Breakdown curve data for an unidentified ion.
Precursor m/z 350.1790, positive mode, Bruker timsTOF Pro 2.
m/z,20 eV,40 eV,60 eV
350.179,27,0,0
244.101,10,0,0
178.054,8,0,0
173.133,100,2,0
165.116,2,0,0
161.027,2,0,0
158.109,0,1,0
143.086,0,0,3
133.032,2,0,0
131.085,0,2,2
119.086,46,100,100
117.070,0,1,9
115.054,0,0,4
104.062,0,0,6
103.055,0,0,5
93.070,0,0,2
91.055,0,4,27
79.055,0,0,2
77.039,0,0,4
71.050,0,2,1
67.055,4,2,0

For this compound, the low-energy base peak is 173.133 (C13H17+) and the high-energy base peak is 119.086 (C9H11+).
What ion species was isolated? [M+H]+. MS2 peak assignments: 244.101 C11H18NO3S+, 173.133 C13H17+, 119.086 C9H11+, 91.055 C7H7+. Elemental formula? C19H27NO3S. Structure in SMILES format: Cc1ccc(C2(CNC(=O)C3(S(C)(=O)=O)CCC3)CCC2)cc1C.
